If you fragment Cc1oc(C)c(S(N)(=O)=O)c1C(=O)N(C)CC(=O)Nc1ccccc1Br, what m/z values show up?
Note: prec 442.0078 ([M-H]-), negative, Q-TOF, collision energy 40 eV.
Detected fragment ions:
78.9187 100 Br-
78.9732 5 HNO2S-
79.9819 67 H2NO2S-
136.0735 6
154.0521 6
164.0695 11
164.0724 11 C9H10NO2-
164.0758 7
169.9609 45 C6H5BrN-
190.0507 9 C10H8NO3-
200.0002 15
240.9962 19
241.0031 7
245.0594 11 C9H13N2O4S-
271.0406 77 C10H11N2O5S-
361.0198 4 C16H14BrN2O3-
